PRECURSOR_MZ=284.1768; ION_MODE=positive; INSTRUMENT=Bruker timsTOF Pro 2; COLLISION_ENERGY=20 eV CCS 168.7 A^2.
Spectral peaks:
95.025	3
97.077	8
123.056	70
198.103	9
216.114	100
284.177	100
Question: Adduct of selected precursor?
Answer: [M+H]+
Question: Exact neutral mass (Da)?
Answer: 283.1685
Question: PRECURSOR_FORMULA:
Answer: C17H22N3O+
Question: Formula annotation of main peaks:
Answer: 216.114 C12H14N3O+, 198.103 C12H12N3+, 123.056 C6H7N2O+, 97.077 C5H9N2+
Question: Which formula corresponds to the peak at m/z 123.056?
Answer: C6H7N2O+
Question: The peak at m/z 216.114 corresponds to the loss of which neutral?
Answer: C5H8
Question: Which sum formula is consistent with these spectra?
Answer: C17H21N3O
Question: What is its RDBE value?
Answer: 9
Question: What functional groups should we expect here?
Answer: amide, benzene ring, pyrazole
Question: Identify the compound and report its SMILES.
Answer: CCn1cc(C(=O)N(CC2CCC2)c2ccccc2)cn1
